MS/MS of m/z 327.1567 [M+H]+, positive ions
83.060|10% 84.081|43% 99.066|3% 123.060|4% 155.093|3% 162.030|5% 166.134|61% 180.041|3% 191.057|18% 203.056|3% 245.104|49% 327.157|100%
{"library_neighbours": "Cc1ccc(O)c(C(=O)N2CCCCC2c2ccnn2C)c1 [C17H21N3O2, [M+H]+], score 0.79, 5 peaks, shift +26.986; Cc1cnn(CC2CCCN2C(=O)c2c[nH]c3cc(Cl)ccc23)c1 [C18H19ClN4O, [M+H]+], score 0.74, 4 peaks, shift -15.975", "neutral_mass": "326.1491", "candidate_formulas": "C8H20ClFN10O (0.0 ppm), C16H18N6O2 (+0.9 ppm), C15H23ClN4O2 (-4.7 ppm); 24 CHNOPSFCl formulas within 5 ppm", "formula": "C16H18N6O2", "smiles": "Cc1cnn(C2CCN(C(=O)c3ccnc4[nH]c(=O)[nH]c34)CC2)c1", "instrument": "Orbitrap ID-X", "collision_energy": "20% (normalized)"}
